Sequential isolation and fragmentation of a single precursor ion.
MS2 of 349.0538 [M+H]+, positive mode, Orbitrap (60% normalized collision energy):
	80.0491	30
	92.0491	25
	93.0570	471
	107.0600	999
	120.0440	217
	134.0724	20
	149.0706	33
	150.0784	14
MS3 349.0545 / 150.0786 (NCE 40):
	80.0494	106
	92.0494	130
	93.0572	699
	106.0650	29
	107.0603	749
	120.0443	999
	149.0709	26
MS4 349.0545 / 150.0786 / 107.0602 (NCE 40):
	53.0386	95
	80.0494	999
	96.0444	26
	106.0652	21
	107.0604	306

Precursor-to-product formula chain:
C16H18BrN2O2+, minus C8H8BrO gives C8H10N2O+, minus C2H3O gives C6H7N2+
Question: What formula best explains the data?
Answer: C16H17BrN2O2
Question: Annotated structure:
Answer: Cc1cc(C)c(OCC(=O)NCc2cccnc2)c(Br)c1
Question: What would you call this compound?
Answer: 2-(2-bromo-4,6-dimethylphenoxy)-N-(pyridin-3-ylmethyl)acetamide
